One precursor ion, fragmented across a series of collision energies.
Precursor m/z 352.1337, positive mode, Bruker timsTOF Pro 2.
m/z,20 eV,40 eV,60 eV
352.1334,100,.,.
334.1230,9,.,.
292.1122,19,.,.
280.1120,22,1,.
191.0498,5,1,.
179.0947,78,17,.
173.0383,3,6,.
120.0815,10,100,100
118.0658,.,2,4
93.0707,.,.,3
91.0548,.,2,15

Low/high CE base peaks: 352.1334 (C16H22N3O4S+) / 120.0815 (C8H10N+).
Adduct: [M+H]+
Top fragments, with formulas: 292.1122 C14H18N3O2S+, 280.1120 C13H18N3O2S+, 179.0947 C10H13NO2+, 120.0815 C8H10N+, 91.0548 C7H7+
So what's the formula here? C16H21N3O4S
Connectivity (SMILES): CCn1cc(S(=O)(=O)N(CCC(=O)O)c2ccccc2C)nc1C
